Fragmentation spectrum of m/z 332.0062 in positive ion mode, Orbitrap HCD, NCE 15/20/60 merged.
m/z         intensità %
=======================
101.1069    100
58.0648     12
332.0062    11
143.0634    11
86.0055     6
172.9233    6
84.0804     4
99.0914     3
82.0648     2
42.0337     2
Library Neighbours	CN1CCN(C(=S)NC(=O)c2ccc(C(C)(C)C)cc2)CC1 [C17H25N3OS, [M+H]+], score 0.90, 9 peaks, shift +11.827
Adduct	[M+H]+
Formula	C11H14BrN3O2S
Precursor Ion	C11H15BrN3O2S+
Fragments	172.9233 C5H2BrO2+, 143.0634 C6H11N2S+, 101.1069 C5H13N2+, 86.0055 C3H4NS+, 58.0648 C3H8N+
Smiles	CN1CCN(C(=S)NC(=O)c2ccc(Br)o2)CC1
